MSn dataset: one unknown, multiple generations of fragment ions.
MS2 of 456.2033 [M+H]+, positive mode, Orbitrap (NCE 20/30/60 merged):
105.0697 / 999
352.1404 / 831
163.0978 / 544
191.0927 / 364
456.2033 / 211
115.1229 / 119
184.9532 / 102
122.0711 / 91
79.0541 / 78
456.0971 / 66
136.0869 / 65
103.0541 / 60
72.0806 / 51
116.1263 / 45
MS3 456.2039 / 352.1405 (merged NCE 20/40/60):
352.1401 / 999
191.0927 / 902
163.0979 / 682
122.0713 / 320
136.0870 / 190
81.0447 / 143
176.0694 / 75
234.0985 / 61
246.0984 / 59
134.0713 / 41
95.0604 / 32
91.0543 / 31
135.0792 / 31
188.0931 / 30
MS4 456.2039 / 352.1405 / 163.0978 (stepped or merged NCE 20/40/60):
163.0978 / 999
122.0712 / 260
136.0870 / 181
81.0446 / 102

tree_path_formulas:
C26H26N5O3+, minus C8H8 gives C18H18N5O3+
- So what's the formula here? C26H25N5O3
- Translate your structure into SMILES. Cc1c(C)n2c3c(=O)n(CC(=O)c4ccccc4)c(=O)n(C)c3nc2n1C(C)c1ccccc1
